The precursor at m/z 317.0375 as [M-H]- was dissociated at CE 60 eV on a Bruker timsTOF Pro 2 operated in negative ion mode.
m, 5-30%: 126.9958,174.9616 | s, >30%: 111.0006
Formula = C12H15ClN2O4S
Groups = amide; alcohol; sulfonamide; benzene ring; aryl chloride
Smiles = O=C(NC1CC1)C(CO)NS(=O)(=O)c1ccc(Cl)cc1
